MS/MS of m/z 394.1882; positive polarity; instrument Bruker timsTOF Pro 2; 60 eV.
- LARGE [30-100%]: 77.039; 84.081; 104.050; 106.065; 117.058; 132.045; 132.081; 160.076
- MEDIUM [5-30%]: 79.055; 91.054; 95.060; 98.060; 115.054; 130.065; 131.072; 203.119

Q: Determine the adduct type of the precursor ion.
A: [M+H]+
Q: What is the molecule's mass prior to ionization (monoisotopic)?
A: 393.1801
Q: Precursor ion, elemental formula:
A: C21H24N5O3+
Q: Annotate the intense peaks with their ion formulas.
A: 132.081 C9H10N+; 106.065 C7H8N+; 104.050 C7H6N+; 84.081 C5H10N+; 77.039 C6H5+
Q: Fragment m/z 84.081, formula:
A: C5H10N+
Q: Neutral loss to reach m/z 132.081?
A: C12H14N4O3
Q: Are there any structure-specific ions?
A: 77.039 = phenyl
Q: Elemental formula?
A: C21H23N5O3
Q: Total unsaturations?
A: 13
Q: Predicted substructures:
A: amide; lactam; benzene ring; pyrazole
Q: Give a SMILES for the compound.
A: CCN(C(=O)c1cc(Cn2cc(C)cn2)on1)C1CCN(c2ccccc2)C1=O
